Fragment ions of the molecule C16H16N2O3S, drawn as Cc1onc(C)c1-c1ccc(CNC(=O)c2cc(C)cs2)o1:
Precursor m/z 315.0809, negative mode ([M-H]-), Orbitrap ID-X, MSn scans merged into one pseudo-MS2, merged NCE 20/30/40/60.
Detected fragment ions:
++ (5-30%) at m/z 56.9801 70.9960 96.0040 125.0349 162.0549.
+++ (30-100%) at m/z 41.9980 97.0114 315.0800.
